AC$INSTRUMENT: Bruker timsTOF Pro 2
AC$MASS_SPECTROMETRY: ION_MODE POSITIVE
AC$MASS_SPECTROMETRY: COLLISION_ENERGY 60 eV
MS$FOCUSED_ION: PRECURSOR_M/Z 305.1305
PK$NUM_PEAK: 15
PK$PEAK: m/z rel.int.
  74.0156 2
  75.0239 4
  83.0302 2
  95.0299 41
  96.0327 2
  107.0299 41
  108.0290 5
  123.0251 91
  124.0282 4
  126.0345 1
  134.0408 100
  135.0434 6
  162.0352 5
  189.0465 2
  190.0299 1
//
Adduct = [M+H]+
Formula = C16H17FN2O3
Smiles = CC1OCCN(C(=O)c2ncoc2-c2ccc(F)cc2)C1C
